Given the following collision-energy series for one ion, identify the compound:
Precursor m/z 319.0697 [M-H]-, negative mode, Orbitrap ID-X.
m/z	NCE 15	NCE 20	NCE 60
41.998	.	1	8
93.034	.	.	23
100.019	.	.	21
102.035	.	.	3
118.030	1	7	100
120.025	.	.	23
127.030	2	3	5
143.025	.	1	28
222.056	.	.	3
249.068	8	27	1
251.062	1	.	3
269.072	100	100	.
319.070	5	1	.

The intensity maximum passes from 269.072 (C15H10FN2O2-) at low energy to 118.030 (C7H4NO-) at high energy.
fragments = 269.072 C15H10FN2O2-; 249.068 C15H9N2O2-; 120.025 C7H3FN-; 118.030 C7H4NO-; 100.019 C7H2N-; 93.034 C6H5O-
formula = C16H11F3N2O2
smiles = N#Cc1ccc(CNC(=O)c2ccccc2OC(F)F)c(F)c1
